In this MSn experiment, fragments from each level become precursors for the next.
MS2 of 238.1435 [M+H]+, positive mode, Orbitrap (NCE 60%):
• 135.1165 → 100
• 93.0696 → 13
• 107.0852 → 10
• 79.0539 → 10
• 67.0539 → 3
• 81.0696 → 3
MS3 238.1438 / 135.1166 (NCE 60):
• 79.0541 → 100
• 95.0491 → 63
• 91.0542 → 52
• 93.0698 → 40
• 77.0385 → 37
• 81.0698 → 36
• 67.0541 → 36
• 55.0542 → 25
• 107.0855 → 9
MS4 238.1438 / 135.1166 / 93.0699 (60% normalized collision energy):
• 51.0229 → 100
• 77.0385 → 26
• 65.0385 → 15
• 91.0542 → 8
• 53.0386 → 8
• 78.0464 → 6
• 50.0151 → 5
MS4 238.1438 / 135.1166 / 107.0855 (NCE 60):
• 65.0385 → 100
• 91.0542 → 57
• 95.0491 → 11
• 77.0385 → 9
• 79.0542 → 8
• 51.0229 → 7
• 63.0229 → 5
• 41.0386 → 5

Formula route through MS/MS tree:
C13H20NO3+, minus C3H5NO3 gives C10H15+, minus C3H6 gives C7H9+
C13H20NO3+, minus C3H5NO3 gives C10H15+, minus C2H4 gives C8H11+
Based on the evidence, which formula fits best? C13H19NO3. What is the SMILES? O=C(O)CNC(=O)C12CC3CC(CC(C3)C1)C2. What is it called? 1-adamantecarboxylic acid glycine.
